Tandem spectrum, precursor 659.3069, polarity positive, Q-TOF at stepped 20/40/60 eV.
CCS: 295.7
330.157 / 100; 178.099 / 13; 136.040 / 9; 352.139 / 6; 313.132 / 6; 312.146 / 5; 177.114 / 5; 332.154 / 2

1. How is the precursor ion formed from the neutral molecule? [2M+H]+
2. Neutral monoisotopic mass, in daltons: 329.1488
3. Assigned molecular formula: C16H19N5O3
4. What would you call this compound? 6-methoxy-N-[(2R,3R)-2-(1-methyl-1H-imidazol-2-yl)-6-oxopiperidin-3-yl]pyridine-3-carboxamide
5. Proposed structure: COc1ccc(C(=O)NC2CCC(=O)NC2c2nccn2C)cn1
